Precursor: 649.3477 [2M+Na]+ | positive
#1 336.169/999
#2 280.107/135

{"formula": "C18H23N3O2", "fragments": "336.169 C18H23N3NaO2+, 280.107 C16H14N3O2+", "smiles": "Cc1ccc2c(c1)OCCN2C(=O)c1cnn(C(C)(C)C)c1C", "instrument": "Bruker timsTOF Pro 2", "collision_energy": "60 eV", "ccs": "260.8"}
